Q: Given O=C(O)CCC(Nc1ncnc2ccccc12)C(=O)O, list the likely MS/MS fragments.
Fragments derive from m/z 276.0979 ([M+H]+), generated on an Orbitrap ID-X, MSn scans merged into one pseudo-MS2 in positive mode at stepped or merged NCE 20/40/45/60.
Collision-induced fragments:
peak	m/z	Abund %
1	85.028	4
2	95.049	4
3	103.042	5
4	104.049	8
5	129.045	7
6	130.040	5
7	130.053	4
8	130.065	4
9	131.060	16
10	146.071	25
11	157.076	21
12	183.079	7
13	184.087	100
14	230.092	22
15	258.087	5
16	276.097	91
